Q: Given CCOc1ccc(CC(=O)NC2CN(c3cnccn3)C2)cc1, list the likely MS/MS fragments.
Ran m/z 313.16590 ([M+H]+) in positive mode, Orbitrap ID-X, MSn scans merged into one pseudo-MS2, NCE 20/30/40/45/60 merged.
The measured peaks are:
BEGIN PEAKS
[52.01816,10]
[53.03856,17]
[80.04940,13]
[107.04909,16]
[107.06028,29]
[134.07121,100]
[313.16598,35]
END PEAKS
